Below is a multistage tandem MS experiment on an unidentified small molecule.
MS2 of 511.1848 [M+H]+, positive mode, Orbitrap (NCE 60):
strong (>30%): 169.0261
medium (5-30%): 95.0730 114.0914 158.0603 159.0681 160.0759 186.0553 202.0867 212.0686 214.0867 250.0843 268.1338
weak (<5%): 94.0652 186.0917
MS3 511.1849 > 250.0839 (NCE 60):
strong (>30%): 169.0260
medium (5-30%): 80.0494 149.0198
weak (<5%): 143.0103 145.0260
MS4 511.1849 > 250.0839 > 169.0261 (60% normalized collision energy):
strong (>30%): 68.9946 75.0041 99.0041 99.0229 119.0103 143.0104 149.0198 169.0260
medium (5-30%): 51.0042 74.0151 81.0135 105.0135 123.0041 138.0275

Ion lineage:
C28H26F3N2O4+ -(C14H15NO4)-> C14H11F3N+ -(C5H7N)-> C9H4F3+
Formula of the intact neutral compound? C28H25F3N2O4
Best-matching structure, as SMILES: COc1ccc2nccc(C(=O)CCC3CCN(CC#Cc4cc(F)cc(F)c4F)CC3C(=O)O)c2c1
